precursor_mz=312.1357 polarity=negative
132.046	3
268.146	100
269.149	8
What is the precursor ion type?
[M-H]-
Monoisotopic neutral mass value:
313.1426
Which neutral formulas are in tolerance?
C17H19N3O3 (+1.1 ppm), C10H25ClN5O2P (-1.5 ppm), C11H20N7O2P (+4.4 ppm), C16H24ClNO3 (-4.8 ppm), C17H19F4N (-7.6 ppm); 35 CHNOPSFCl formulas within 10 ppm
Which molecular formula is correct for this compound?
C17H19N3O3
Peak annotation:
268.146 C16H18N3O-
What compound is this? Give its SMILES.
O=C(O)Cc1cccc(NC(=O)c2ccnn2CC2CCC2)c1
Which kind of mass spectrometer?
Bruker timsTOF Pro 2
Energy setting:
20 eV
CCS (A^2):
178.0
